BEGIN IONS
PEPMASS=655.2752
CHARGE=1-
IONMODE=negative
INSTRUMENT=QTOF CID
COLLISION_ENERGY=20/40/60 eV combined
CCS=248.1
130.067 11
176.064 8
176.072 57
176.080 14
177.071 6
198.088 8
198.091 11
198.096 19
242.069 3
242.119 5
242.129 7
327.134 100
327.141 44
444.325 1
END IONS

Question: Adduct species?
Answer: [2M-H]-
Question: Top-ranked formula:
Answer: C18H20N2O4
Question: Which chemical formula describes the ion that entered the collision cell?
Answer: C36H39N4O8-
Question: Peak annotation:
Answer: 327.134 C18H19N2O4-, 176.072 C10H10NO2-, 130.067 C9H8N-
Question: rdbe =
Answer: 10
Question: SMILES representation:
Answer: Cc1noc(C)c1C(C)C(=O)N1Cc2ccccc2CC1C(=O)O
Question: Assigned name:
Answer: 2-[2-(3,5-dimethyl-1,2-oxazol-4-yl)propanoyl]-1,2,3,4-tetrahydroisoquinoline-3-carboxylic acid
